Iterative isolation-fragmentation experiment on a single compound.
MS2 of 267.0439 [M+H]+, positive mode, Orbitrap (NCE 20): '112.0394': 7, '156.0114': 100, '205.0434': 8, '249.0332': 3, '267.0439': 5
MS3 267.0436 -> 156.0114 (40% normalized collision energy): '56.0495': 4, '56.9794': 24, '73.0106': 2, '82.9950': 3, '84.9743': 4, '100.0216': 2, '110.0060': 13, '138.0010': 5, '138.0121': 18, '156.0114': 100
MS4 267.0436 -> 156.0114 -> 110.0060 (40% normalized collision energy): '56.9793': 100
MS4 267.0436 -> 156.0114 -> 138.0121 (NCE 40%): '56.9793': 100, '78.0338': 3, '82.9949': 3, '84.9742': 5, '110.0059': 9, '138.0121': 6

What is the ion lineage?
C11H11N2O4S+ -(C5H5NO2)-> C6H6NO2S+ -(CH2O2)-> C5H4NS+
Formula: C11H10N2O4S
Smiles: N(CCc1nc(C(=O)O)cs1)C(=O)c1ccco1
Name: 2-{2-[(furan-2-yl)formamido]ethyl}-1,3-thiazole-4-carboxylic acid
